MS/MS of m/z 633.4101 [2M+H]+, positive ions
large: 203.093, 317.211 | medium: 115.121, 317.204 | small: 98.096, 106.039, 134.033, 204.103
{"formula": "C16H24N6O", "fragments": "317.211 C16H25N6O+; 203.093 C10H11N4O+; 115.121 C6H15N2+", "rdbe": "8", "groups": "primary amine; urea; pyridine; piperidine", "smiles": "CC(C)c1nnc2ccc(NC(=O)N3CCCCC3CN)cn12", "instrument": "Bruker timsTOF Pro 2", "collision_energy": "20/40/60 eV combined", "ccs": "289.6"}
